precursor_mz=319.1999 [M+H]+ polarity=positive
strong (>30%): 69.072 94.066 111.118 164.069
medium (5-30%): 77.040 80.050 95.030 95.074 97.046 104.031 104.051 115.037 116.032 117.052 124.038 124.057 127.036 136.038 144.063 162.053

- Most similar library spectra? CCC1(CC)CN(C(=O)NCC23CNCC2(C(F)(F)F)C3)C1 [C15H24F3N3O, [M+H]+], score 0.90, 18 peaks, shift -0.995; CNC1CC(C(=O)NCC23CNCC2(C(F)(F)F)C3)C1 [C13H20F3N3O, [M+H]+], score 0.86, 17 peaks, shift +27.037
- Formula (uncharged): C16H25F3N2O
- Structure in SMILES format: CC(C)(C(=O)NCC12CNCC1(C(F)(F)F)C2)C1CCCC1
- MS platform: Bruker timsTOF Pro 2
- CE: 60 eV
- CCS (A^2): 171.7
